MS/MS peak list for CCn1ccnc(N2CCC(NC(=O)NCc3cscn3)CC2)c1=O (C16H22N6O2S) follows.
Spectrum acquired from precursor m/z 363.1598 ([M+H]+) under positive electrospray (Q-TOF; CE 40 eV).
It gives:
70.996	4
98.007	100
115.033	31
124.051	5
150.067	5
152.083	76
178.098	33
204.114	7
206.129	74
249.135	66
